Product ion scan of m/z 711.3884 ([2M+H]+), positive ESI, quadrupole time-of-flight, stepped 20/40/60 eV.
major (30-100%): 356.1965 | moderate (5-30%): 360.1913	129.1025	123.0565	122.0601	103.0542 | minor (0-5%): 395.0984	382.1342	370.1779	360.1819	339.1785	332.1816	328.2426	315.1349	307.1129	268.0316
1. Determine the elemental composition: C20H25N3O3
2. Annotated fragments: 356.1965 C20H26N3O3+; 123.0565 C6H7N2O+; 122.0601 C7H8NO+
3. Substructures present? amide, piperazine, pyrrolidine, furan
4. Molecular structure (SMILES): Cc1oc(C)c(C(=O)N2CC3CC2CN3C(=O)c2cc(C)n(C)c2)c1C
